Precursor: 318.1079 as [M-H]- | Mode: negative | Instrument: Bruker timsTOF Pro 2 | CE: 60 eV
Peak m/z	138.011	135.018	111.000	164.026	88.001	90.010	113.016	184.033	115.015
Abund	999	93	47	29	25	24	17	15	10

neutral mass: 319.1144
candidate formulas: C13H16F3N3O3 (+2.5 ppm), C11H13N9O3 (+3.3 ppm), C10H17N5O7 (+7.5 ppm), C8H23ClN5O4P (-7.7 ppm), C12H18FN3O6 (-8.7 ppm); 47 CHNOPSFCl formulas within 10 ppm
formula: C13H16F3N3O3
smiles: O=C(NC1CC(O)C12CCOCC2)c1nc[nH]c1C(F)(F)F
